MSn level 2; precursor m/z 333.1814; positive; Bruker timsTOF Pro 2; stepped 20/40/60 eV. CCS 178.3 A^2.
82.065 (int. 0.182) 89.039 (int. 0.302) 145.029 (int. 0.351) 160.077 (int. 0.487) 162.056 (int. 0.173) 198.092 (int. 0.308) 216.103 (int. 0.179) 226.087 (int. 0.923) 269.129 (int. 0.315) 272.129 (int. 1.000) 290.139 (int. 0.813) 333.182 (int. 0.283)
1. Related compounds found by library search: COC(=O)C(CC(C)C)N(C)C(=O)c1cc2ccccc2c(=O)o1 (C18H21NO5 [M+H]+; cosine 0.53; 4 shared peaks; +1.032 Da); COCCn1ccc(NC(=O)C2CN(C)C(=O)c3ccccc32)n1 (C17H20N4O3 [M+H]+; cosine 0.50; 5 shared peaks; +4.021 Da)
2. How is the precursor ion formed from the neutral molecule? [M+H]+
3. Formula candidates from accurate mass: C18H24N2O4 (+1.6 ppm), C9H23F3N8S (+6.8 ppm), C18H25ClN4 (-8.0 ppm); 34 CHNOPSFCl formulas within 10 ppm
4. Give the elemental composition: C18H24N2O4
5. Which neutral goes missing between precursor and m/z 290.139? C2H5N
6. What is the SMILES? CCOC1CC(O)(CNC(=O)C2CN(C)C(=O)c3ccccc32)C1
